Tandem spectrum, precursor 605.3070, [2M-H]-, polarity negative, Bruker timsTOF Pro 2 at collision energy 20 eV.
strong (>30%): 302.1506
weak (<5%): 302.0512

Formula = C16H21N3O3
Precursor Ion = C32H41N6O6-
Fragments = 302.1506 C16H20N3O3-
